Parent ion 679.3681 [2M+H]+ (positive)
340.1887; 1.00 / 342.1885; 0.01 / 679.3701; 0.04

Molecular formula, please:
C17H21N7O
Assign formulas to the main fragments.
340.1887 C17H22N7O+
Instrument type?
Bruker timsTOF Pro 2
CE:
20 eV
Collision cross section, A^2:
257.3
